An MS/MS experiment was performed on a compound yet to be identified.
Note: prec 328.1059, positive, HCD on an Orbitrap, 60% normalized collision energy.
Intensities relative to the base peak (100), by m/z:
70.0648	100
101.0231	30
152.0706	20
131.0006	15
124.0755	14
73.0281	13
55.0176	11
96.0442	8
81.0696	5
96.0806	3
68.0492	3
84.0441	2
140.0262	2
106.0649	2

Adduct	[M+H]+
Formula	C14H18ClN3O4
Smiles	CCOC(=O)CCC(=O)N1CCC(Oc2ncc(Cl)cn2)C1
